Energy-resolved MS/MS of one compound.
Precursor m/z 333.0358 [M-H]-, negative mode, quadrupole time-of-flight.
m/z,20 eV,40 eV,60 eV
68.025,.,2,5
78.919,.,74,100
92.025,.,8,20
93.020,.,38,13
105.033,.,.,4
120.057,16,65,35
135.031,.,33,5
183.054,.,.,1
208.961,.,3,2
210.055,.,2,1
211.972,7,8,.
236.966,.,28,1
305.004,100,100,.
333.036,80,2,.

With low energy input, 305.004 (C12H10BrN4O-) is the prominent product ion; with high energy input, 78.919 (Br-) is.
1. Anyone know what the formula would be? C14H15BrN4O
2. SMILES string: Cc1ccc(C(=O)NC2(c3nnc[nH]3)CCC2)cc1Br
